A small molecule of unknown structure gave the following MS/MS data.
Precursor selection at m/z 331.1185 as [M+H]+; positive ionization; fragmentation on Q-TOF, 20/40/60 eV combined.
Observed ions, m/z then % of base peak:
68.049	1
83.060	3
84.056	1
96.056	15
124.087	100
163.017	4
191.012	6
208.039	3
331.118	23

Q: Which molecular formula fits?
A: C14H14F4N4O
Q: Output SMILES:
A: CCC(NC(=O)c1cc(C(F)(F)F)ccc1F)c1nc(C)n[nH]1
